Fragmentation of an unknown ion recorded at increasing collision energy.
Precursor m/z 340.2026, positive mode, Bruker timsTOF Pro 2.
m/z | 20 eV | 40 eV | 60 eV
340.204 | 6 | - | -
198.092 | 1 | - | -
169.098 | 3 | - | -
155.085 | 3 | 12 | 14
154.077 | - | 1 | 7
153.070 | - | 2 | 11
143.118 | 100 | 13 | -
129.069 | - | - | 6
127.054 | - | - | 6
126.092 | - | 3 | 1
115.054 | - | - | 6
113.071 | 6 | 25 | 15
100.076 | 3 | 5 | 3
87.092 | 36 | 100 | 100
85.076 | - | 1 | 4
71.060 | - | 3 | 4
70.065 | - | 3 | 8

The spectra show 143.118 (C7H15N2O+) as the strongest signal at low energy, with 87.092 (C4H11N2+) taking its place at high energy.
1. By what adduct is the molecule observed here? [M+H]+
2. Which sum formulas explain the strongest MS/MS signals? 155.085 C12H11+; 153.070 C12H9+; 143.118 C7H15N2O+; 113.071 C5H9N2O+; 87.092 C4H11N2+
3. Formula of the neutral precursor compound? C20H25N3O2
4. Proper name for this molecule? N-[2-(naphthalen-1-yl)ethyl]-4-propanoylpiperazine-1-carboxamide
5. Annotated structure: CCC(=O)N1CCN(C(=O)NCCc2cccc3ccccc23)CC1
